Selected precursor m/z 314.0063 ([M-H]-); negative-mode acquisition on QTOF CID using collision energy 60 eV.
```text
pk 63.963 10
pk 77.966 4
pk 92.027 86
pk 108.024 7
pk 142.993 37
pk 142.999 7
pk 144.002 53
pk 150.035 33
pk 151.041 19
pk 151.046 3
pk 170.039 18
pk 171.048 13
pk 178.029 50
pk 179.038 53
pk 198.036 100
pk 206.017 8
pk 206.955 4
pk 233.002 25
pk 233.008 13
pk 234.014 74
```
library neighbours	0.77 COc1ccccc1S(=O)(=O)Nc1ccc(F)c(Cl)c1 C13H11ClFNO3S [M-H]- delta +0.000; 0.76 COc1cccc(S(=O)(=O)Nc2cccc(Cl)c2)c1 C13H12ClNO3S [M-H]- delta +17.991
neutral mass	315.0132
formula	C13H11ClFNO3S
precursor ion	C13H10ClFNO3S-
smiles	COc1cccc(S(=O)(=O)Nc2ccc(F)c(Cl)c2)c1
